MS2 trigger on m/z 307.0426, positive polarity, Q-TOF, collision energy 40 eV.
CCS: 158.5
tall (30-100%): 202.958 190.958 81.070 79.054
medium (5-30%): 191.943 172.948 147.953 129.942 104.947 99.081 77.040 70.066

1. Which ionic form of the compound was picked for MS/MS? [M+H]+
2. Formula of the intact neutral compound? C10H14N2O5S2
3. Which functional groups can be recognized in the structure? carboxylic acid, sulfonamide
4. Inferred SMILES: n1scc(S(=O)(=O)NCC2CCCOC2)c1C(=O)O
